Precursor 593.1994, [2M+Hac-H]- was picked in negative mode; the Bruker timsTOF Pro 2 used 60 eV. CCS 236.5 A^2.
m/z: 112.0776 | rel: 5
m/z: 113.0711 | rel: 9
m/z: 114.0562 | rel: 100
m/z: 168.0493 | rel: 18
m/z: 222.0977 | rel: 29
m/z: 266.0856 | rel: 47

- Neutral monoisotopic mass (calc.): 267.0929
- Predicted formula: C13H17NO3S
- Formula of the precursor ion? C28H37N2O8S2-
- Peak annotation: 266.0856 C13H16NO3S-, 168.0493 C8H10NOS-, 114.0562 C5H8NO2-
- Canonical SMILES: O=C(O)C1CCN(C(=O)CCCc2cccs2)C1
